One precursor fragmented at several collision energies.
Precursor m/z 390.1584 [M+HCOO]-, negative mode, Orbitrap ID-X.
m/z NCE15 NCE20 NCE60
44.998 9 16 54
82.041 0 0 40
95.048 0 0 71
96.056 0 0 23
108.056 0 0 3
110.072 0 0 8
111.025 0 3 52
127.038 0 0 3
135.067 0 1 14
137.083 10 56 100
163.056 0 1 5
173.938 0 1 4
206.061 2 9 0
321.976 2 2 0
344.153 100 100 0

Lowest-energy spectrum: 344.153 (C17H19FN5O2-) on top. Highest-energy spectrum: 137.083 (C6H9N4-) on top.
So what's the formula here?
C17H20FN5O2
Any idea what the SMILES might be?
Cc1nc2n(n1)CCN(C(=O)NC1CCCOc3cc(F)ccc31)C2
